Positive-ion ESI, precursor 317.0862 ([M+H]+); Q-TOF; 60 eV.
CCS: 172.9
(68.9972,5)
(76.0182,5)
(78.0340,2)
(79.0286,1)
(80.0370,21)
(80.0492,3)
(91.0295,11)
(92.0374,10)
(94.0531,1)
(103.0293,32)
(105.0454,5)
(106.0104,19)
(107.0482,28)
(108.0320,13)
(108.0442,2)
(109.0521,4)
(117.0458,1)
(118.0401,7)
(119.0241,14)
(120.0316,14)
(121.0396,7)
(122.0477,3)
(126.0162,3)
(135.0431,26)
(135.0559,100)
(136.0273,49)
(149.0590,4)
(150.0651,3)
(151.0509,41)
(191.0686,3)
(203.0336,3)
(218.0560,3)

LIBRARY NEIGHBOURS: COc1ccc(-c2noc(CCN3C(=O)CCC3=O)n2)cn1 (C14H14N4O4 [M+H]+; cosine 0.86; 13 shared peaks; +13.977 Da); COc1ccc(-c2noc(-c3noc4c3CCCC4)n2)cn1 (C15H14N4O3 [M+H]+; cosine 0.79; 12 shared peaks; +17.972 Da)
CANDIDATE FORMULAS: C12H11F3N4O3 (+1.9 ppm), C10H8N10O3 (+2.7 ppm), C14H20O4S2 (-4.4 ppm), C20H10F2N2 (-7.2 ppm); 64 CHNOPSFCl formulas within 10 ppm
FORMULA: C12H11F3N4O3
FRAGMENTS: 218.0560 C10H8N3O3+; 118.0401 C6H4N3+; 106.0104 C3H2F2NO+; 80.0492 C5H6N+; 76.0182 C5H2N+
GROUPS: amide, methoxy, pyridine, trifluoromethyl
SMILES: COc1ccc(-c2noc(CC(=O)NCC(F)(F)F)n2)cn1
